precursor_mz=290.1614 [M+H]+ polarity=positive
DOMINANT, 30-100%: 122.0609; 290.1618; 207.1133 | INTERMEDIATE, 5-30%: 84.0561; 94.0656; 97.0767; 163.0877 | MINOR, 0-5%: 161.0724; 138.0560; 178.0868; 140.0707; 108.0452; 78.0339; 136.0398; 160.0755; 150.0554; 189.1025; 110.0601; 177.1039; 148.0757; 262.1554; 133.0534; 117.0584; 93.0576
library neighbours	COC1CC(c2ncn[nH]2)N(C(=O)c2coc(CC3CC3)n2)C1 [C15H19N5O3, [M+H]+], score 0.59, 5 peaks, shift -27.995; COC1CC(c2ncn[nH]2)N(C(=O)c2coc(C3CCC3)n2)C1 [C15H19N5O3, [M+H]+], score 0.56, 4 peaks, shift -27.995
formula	C14H19N5O2
precursor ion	C14H20N5O2+
fragments	207.1133 C11H15N2O2+; 163.0877 C9H11N2O+; 122.0609 C7H8NO+; 94.0656 C6H8N+; 84.0561 C3H6N3+
groups	methoxy, secondary amine, pyridine
smiles	n1cc(C2OCCC2NCc2cnnn2C)ccc1OC
name	(2R,3S)-2-(6-methoxypyridin-3-yl)-N-[(1-methyl-1H-1,2,3-triazol-5-yl)methyl]oxolan-3-amine
instrument	Bruker timsTOF Pro 2
collision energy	stepped 20/40/60 eV
ccs	158.1
